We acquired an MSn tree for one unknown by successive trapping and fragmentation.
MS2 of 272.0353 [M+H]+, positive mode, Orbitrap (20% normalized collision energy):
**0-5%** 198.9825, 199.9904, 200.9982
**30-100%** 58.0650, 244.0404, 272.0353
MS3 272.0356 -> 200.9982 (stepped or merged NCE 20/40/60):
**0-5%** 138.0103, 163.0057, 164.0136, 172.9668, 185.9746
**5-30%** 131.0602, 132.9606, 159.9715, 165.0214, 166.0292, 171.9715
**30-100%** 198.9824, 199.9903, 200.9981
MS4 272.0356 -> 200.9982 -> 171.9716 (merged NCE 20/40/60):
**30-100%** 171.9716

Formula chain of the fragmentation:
C11H12Cl2N3O+ -(C3H5NO)-> C8H7Cl2N2+ -(CH3N)-> C7H4Cl2N+
Suggest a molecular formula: C11H11Cl2N3O. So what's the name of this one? (Rac)-WAY-161503. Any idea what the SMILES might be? O=C1Nc2cc(Cl)c(Cl)cc2N2CCNCC12.
